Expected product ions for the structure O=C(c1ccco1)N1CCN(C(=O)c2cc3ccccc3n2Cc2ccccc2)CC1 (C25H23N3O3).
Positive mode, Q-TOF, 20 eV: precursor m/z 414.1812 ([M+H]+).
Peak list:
# high (above 30% of base peak)
234.0922 [C16H12NO+]
# mid (5-30%)
95.0132 [C5H3O2+], 207.0770 [C10H11N2O3+]
# low (below 5%)
91.0547 [C7H7+], 139.0511 [C6H7N2O2+], 181.0978 [C9H13N2O2+], 414.1815 [C25H24N3O3+]
Ion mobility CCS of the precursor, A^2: 200.4
